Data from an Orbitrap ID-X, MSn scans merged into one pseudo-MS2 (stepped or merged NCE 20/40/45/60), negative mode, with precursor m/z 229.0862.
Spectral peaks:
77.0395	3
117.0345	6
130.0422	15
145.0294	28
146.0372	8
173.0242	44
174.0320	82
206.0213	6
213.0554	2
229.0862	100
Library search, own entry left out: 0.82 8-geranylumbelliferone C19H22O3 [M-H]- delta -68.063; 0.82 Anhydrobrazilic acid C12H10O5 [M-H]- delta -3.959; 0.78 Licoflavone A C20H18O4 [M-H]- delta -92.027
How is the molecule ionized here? [M-H]-
Enter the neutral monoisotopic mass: 230.0943
Neutral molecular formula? C14H14O3
What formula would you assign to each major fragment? 174.0320 C10H6O3-; 173.0242 C10H5O3-; 146.0372 C9H6O2-; 145.0294 C9H5O2-; 130.0422 C9H6O-
Determine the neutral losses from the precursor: C4H8 (butene) to 173.0242
Molecule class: Coumarins and derivatives / Hydroxycoumarins
Top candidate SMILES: CC(C)=CCc1cc2ccc(=O)oc2cc1O
Compound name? Demethylsuberosin
Detected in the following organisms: Angelica gigas, Brosimum rubescens, Citrus sulcata and 6 more
